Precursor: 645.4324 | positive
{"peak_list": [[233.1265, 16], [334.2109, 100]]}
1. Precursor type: [2M+Na]+
2. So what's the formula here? C16H29N3O3
3. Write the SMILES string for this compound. CC1CN(C(=O)NCCNC(=O)CC2CCCCC2)CCO1
4. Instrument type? Bruker timsTOF Pro 2
5. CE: 60 eV
6. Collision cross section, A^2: 262.1
